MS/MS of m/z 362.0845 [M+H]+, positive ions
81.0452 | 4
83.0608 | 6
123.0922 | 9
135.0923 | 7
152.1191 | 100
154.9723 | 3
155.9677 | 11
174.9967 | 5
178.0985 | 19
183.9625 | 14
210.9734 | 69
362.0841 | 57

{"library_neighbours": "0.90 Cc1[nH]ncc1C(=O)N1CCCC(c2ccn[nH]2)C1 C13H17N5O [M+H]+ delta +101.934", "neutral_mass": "361.0764", "formula": "C16H16ClN5OS", "groups": "amide, piperidine, thiophene, pyrazole, aryl chloride", "smiles": "O=C(c1c[nH]nc1-c1ccc(Cl)s1)N1CCCC(c2ccn[nH]2)C1", "name": "1-[3-(5-chlorothiophen-2-yl)-1H-pyrazole-4-carbonyl]-3-(1H-pyrazol-5-yl)piperidine", "instrument": "Bruker timsTOF Pro 2", "collision_energy": "stepped 20/40/60 eV", "ccs": "176.8"}
